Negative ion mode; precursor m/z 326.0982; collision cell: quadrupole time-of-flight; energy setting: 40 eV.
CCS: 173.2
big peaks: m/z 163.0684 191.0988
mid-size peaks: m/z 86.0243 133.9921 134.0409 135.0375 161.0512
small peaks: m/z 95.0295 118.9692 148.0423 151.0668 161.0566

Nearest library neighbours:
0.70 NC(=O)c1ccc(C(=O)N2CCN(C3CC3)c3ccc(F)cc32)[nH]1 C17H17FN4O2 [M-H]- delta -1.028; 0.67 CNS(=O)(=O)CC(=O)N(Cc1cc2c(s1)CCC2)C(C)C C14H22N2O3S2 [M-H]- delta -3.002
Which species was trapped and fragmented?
[M-H]-
Formula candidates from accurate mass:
C14H18FN3O3S (+0.6 ppm), C9H19ClFN7OS (+3.2 ppm), C14H21ClF3NS (+5.9 ppm); 58 CHNOPSFCl formulas within 10 ppm
Identify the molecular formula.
C14H18FN3O3S
Structure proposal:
CNS(=O)(=O)CC(=O)N1CCN(C2CC2)c2ccc(F)cc21
Substance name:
2-(4-cyclopropyl-7-fluoro-1,2,3,4-tetrahydroquinoxalin-1-yl)-N-methyl-2-oxoethane-1-sulfonamide
